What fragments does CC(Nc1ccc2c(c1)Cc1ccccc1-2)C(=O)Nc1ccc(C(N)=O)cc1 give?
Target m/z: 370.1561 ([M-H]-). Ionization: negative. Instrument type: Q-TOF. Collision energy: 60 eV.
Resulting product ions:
189.067:2[C10H9N2O2-] 180.082:17[C13H10N-] 179.074:5[C13H9N-] 135.056:58[C7H7N2O-] 117.047:50[C7H5N2-] 92.051:100[C6H6N-]
CCS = 204.0
